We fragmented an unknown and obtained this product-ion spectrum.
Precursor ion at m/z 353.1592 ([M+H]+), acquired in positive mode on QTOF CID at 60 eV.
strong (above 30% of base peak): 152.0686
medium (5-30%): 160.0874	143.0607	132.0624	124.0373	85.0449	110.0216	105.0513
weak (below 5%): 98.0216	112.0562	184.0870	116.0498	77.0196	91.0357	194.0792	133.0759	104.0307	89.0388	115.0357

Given [M+H]+, one obtains M = 353.1592 - 1.0073 = 352.1519 Da.
Formula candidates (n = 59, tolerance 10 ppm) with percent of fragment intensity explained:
C12H17FN10O2 -0.2 ppm, 96%
C13H21N8O2P -1.7 ppm, 90%
C14H21ClN8O -2.2 ppm, 90%
C17H19F3N4O +2.4 ppm, 100%
C15H16N10O +3.0 ppm, 90%
m/z 77.0196: C3H3F2+ (C17H19F3N4O); unassigned (C12H17FN10O2).
Consensus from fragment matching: C17H19F3N4O (+2.4 ppm error, RDBE 9).
Interpretation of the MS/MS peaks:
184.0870 C11H10N3+, loss of C6H10F3NO
160.0874 C9H10N3+, loss of C8H10F3NO
152.0686 C6H9F3N+, loss of C11H11N3O
143.0607 C9H7N2+, loss of C8H13F3N2O
132.0624 C6H8F2N+, loss of C11H12FN3O
124.0373 C4H5F3N+, loss of C13H15N3O
110.0216 C3H3F3N+, loss of C14H17N3O
105.0513 C5H7F2+, loss of C12H13FN4O
98.0216 C2H3F3N+, loss of C15H17N3O
Matched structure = 1-{5-[(5-methylquinazolin-4-yl)amino]-2-(trifluoromethyl)piperidin-1-yl}ethan-1-one, C17H19F3N4O, c1ccc(C)c2c(NC3CCC(C(F)(F)F)N(C(C)=O)C3)ncnc12
